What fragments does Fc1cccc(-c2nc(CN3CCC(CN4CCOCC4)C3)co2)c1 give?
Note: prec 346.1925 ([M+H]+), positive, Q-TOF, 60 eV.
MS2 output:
75.0233 24
100.0762 143
101.0391 273
121.0455 999
129.0455 31
148.0563 205
